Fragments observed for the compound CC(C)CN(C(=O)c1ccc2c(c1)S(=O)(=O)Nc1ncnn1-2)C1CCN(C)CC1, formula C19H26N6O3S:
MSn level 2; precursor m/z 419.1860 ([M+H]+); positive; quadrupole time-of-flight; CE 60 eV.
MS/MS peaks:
High [over 30%]:
98.0969 [C6H12N+]
Mid [5 to 30%]:
70.0659 [C4H8N+] 96.0810 [C6H10N+] 110.0064 [C5H4NS+] 130.0408 157.0519 [C8H5N4+] 165.9965 [C7H4NO2S+] 249.0082 [C9H5N4O3S+]
Low [up to 5%]:
83.0737 [C5H9N+] 122.0066 138.0015 [C6H4NOS+] 193.9919
CCS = 204.5
